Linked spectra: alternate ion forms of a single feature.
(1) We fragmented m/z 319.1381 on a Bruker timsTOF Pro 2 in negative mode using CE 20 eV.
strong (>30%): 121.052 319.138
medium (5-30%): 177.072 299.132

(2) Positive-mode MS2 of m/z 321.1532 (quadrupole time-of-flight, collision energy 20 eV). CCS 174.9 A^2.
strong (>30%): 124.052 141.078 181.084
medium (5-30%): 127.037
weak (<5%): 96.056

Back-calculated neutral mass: 320.1454 from 319.1381 as [M-H]-; 320.1459 from 321.1532 as [M+H]+.
Give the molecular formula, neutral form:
C16H18F2N4O
Which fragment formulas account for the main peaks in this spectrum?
from the [M-H]- precursor, 299.132 C16H16FN4O-, 121.052 C5H5N4-
Canonical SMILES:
O=C(CCc1nnc[nH]1)NC1(c2ccc(F)cc2F)CCCC1
Which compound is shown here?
N-[1-(2,4-difluorophenyl)cyclopentyl]-3-(4H-1,2,4-triazol-3-yl)propanamide
